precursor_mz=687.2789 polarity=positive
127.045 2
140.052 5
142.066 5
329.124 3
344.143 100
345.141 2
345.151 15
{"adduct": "[2M+H]+", "neutral_mass": "343.1354", "formula": "C18H21N3O2S", "fragments": "344.143 C18H22N3O2S+; 142.066 C10H8N+; 140.052 C7H10NS+", "smiles": "CC(C)(C)c1ncc(C(=O)Nc2ccc3c(c2)CCCC(=O)N3)s1", "name": "2-tert-butyl-N-(2-oxo-2,3,4,5-tetrahydro-1H-1-benzazepin-7-yl)-1,3-thiazole-5-carboxamide", "instrument": "Bruker timsTOF Pro 2", "collision_energy": "60 eV", "ccs": "274.3"}
